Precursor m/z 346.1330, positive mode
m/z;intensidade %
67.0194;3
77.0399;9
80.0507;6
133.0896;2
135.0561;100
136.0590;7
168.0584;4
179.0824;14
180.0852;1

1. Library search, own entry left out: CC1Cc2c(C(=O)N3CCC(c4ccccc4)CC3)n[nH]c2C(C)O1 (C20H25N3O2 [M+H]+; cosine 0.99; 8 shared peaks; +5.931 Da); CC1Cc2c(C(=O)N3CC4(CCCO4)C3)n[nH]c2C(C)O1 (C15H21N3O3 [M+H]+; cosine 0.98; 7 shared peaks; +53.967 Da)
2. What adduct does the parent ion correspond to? [M+H]+
3. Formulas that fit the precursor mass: C12H22ClF2N3O4 (-2.8 ppm), C18H20ClN3O2 (+3.8 ppm), C16H24FNO2S2 (+7.2 ppm), C8H24ClN9S2 (-7.9 ppm), C11H16F5N5O2 (+9.6 ppm); 64 CHNOPSFCl formulas within 10 ppm
4. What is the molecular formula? C18H20ClN3O2
5. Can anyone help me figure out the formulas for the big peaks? 179.0824 C9H11N2O2+, 168.0584 C9H11ClN+, 135.0561 C7H7N2O+, 77.0399 C6H5+
6. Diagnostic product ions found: 77.0399 = phenyl
7. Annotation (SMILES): C(=O)(c1n[nH]c2c1CC(C)OC2C)N1CCc2cccc(Cl)c2C1
8. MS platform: Bruker timsTOF Pro 2
9. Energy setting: 60 eV
10. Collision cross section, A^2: 178.8
